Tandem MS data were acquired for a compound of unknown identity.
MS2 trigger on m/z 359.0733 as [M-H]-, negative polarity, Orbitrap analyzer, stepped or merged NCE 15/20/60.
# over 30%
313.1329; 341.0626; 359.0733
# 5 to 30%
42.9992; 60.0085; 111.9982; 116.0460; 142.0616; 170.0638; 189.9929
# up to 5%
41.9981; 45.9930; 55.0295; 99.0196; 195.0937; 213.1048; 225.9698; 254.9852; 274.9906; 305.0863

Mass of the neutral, [M-H]- basis: 359.0733 + 1.0073 = 360.0806 Da
Elemental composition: C14H19BCl2N2O4, -2.5 ppm, RDBE 6.
Proposed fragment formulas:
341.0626 C14H16BCl2N2O3-, loss of water (H2O)
42.9992 BO2-, loss of C14H18Cl2N2O2
41.9981 CNO-, loss of C13H18BCl2NO3; cyanate
Which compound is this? Ixazomib, C14H19BCl2N2O4, SMILES CC(C)CC(NC(=O)CNC(=O)c1cc(Cl)ccc1Cl)B(O)O.
